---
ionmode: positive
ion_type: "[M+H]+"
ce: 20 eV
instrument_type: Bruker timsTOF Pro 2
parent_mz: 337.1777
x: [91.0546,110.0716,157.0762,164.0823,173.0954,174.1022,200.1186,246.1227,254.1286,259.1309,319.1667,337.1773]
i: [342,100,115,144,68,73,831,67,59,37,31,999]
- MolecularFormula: C18H20N6O
- Please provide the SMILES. Cn1cc(N2CCC(Nc3cnn(Cc4ccccc4)c3)C2=O)cn1
